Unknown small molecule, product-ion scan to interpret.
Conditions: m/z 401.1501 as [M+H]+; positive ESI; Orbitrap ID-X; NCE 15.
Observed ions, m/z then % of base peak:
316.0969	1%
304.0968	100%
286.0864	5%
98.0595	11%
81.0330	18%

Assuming [M+H]+, what neutral mass results? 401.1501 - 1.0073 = 400.1428 Da.
75 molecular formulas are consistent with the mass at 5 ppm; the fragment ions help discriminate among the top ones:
C17H20N8O2S -0.4 ppm, 100%
C18H26Cl2N4O2 -1.1 ppm, 100%
C24H20N2O4 +1.3 ppm, 100%
Fragment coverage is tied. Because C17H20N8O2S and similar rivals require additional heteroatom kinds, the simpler C24H20N2O4 is chosen (+1.3 ppm; RDBE 16).
Main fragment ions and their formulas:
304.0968 C19H14NO3+, loss of C5H7NO
286.0864 C19H12NO2+, loss of C5H9NO2
98.0595 C5H8NO+, loss of C19H13NO3
81.0330 C5H5O+, loss of C19H16N2O3
Assigned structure c1ccc(NC(=O)COc2ccc3ccccc3c2)c(C(=O)NCc2ccco2)c1; molecular formula C24H20N2O4.
